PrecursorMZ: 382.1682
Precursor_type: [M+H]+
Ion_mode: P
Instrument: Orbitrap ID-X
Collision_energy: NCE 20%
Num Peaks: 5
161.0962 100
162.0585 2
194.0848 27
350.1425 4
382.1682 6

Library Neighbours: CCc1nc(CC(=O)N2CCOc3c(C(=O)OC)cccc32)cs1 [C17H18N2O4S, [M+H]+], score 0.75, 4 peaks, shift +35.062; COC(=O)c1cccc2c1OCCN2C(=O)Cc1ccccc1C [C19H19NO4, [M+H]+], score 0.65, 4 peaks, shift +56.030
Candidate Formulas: C19H27NO5S (-0.2 ppm), C14H28ClN5O3S (+2.1 ppm), C12H21F6N5O2 (+2.6 ppm), C19H25ClFN3O2 (-2.6 ppm), C15H21ClFN9 (+4.4 ppm); 39 CHNOPSFCl formulas within 5 ppm
Formula: C19H27NO5S
Groups: amide, sulfone, methoxy, benzene ring
Smiles: COCCN(C(=O)C1CC(C)(C)Oc2ccccc21)C1CCS(=O)(=O)C1
